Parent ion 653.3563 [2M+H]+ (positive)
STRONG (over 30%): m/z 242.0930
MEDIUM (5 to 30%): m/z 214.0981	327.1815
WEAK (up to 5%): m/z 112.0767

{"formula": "C18H22N4O2", "smiles": "Cc1ccc(NC(=O)c2cn[nH]c2C)cc1C(=O)N1CCCCC1", "instrument": "Bruker timsTOF Pro 2", "collision_energy": "60 eV", "ccs": "248.2"}
